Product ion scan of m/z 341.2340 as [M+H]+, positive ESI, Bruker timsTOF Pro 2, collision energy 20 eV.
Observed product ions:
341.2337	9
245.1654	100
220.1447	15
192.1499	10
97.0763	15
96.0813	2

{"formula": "C20H28N4O", "smiles": "CCn1ccnc1C1CCCCN1CC(=O)NCc1ccc(C)cc1"}
